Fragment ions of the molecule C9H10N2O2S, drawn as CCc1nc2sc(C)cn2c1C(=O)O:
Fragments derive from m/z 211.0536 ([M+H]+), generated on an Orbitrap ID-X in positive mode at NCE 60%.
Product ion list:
DOMINANT [> 30 %]:
151.0327 152.0404
INTERMEDIATE [5–30 %]:
44.9794 70.9950 71.9902 72.0027 73.0106 95.0604 98.0059 99.0138 112.0091 125.0169 126.0373 137.0170 139.0326 143.0276 165.0484 167.0641
MINOR [≤ 5 %]:
100.0216 125.0294
